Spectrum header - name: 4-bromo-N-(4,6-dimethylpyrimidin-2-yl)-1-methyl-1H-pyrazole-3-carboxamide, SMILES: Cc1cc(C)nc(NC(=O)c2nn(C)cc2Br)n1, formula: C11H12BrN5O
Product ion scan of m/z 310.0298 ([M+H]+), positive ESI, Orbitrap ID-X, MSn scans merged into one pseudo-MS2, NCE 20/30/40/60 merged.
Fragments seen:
[42.0338 6.4], [53.0259 6.7], [80.0368 23.9], [91.0540 10.5], [186.9501 100.0], [204.9608 40.7], [310.0302 65.0]
